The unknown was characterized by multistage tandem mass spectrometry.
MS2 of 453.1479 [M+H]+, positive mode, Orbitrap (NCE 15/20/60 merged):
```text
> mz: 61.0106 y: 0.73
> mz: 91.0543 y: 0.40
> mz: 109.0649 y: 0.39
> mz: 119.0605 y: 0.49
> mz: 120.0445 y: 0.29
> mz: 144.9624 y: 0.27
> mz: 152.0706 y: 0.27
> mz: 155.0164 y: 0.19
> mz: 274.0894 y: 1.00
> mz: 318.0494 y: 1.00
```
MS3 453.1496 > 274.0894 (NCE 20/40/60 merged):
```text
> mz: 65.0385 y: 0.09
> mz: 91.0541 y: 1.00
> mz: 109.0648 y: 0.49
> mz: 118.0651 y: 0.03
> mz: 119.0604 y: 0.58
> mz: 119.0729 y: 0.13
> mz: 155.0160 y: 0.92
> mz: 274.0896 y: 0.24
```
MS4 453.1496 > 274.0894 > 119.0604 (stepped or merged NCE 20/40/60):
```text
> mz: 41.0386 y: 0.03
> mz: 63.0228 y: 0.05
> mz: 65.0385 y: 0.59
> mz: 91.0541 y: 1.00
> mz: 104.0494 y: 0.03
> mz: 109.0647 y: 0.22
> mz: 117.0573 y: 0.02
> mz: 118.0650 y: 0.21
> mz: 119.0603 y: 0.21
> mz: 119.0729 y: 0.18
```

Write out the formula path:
C24H25N2O5S+ -(C9H9NO3)-> C15H16NO2S+
{"formula": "C24H24N2O5S", "smiles": "c1ccccc1CC(NS(=O)(=O)c1ccc(C)cc1)C(=O)Nc1ccccc1C(=O)OC"}
